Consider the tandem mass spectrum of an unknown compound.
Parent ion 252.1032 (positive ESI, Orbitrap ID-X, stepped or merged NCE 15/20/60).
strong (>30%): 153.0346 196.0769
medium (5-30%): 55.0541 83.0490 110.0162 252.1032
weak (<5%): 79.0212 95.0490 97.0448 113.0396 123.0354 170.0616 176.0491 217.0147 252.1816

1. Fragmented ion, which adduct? [M+H-H2O]+
2. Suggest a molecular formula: C13H16FNO4
3. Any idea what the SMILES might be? OC(=O)C(C)C(C)NC(=O)c1ccc(OC)cc1F
